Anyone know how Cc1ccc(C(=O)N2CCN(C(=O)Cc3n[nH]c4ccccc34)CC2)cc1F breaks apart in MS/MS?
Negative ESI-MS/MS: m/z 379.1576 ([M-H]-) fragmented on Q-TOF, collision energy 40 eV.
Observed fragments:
101.0401;0.313 [C8H5-] 109.0460;0.130 [C7H6F-] 129.0454;0.353 [C8H5N2-] 131.0614;0.196 [C8H7N2-] 152.0513;0.074 [C8H7FNO-] 157.0405;1.000 [C9H5N2O-] 221.1099;0.391 [C12H14FN2O-]
